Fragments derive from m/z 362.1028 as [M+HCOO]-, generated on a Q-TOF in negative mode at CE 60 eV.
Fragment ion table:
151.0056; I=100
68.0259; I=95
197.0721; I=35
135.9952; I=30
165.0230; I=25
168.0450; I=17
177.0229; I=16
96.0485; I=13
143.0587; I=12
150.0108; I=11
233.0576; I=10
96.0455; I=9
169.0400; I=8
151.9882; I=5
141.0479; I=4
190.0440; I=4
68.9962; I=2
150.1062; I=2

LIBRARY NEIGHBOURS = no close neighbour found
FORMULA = C15H16ClN5O
PRECURSOR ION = C16H17ClN5O3-
FRAGMENTS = 197.0721 C12H9N2O-; 151.0056 C7H4ClN2-; 68.0259 C2H2N3-
SMILES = N#Cc1ccc(N2CCCC(O)(Cn3ccnn3)C2)cc1Cl
